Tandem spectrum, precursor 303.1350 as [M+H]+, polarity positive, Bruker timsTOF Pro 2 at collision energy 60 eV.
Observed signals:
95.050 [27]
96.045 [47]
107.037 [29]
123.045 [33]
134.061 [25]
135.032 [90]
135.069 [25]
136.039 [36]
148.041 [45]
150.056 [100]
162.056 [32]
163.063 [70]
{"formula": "C16H18N2O4", "smiles": "COc1ccc2c(c1)N(C(=O)c1oc(C)nc1C)CC(C)O2"}
